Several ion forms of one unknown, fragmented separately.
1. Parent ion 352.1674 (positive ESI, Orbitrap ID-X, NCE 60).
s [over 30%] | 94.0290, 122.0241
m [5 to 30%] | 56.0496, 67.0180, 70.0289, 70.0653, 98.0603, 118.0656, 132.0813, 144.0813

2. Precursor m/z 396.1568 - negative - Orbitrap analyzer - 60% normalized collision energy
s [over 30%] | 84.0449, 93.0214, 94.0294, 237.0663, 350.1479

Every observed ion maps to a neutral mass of 351.1601 from 352.1674 as [M+H]+, 351.1586 from 396.1568 as [M+HCOO]-.
Which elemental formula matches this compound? C20H21N3O3. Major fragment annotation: from the [M+HCOO]- precursor, 237.0663 C14H9N2O2-, 94.0294 C5H4NO-, 93.0214 C5H3NO-, 84.0449 C4H6NO-. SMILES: O=C1CCCN1CCC1CN(C(=O)c2cc[nH]c(=O)c2)c2ccccc21.
